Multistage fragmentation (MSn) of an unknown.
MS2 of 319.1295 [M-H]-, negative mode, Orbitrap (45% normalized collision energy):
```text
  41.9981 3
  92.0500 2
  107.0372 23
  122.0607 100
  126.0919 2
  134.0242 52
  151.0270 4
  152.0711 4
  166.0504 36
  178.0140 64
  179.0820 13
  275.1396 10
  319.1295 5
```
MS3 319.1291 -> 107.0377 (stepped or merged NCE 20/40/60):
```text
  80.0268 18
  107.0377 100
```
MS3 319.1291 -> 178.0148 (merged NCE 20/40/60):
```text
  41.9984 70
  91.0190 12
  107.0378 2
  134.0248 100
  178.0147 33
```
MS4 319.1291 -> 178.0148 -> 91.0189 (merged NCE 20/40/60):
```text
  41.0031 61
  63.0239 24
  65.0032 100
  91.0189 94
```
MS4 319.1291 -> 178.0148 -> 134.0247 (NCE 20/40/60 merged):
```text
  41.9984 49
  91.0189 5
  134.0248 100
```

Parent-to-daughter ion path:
C16H19N2O5- -(C10H14NO4)-> C6H5NO-
C16H19N2O5- -(C8H15NO)-> C8H4NO4- -(C2HNO3)-> C6H3O-
C16H19N2O5- -(C8H15NO)-> C8H4NO4- -(CO2)-> C7H4NO2-
FORMULA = C16H20N2O5
SMILES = COc1cc(NC(=O)CN2CCCCCC2=O)ccc1C(=O)O
